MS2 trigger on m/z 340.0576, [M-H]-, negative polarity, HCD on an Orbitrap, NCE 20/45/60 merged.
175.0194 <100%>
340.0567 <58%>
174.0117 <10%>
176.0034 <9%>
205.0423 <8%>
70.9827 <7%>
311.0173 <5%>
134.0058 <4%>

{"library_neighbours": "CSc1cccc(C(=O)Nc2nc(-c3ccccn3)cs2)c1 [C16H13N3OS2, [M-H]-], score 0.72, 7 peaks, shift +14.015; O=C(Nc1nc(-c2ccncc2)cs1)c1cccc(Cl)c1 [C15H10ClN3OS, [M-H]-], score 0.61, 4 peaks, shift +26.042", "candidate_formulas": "C16H17ClFNO2S (-1.1 ppm), C8H19Cl2F2N5OS (-2.0 ppm), C17H15N3OS2 (-2.3 ppm); 50 CHNOPSFCl formulas within 5 ppm", "formula": "C17H15N3OS2", "smiles": "CCSc1ccc(C(=O)Nc2nc(-c3cccnc3)cs2)cc1"}
